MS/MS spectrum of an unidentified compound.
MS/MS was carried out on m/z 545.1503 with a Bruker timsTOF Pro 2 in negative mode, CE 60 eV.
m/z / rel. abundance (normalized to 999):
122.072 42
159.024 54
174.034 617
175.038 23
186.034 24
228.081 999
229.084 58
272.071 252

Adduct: [2M-H]-
Neutral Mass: 273.0783
Fragments: 272.071 C10H14N3O4S-, 228.081 C9H14N3O2S-, 174.034 C5H8N3O2S-
Formula: C10H15N3O4S
Smiles: Cc1nc(S(=O)(=O)N2CCC(C(=O)O)C2)cn1C
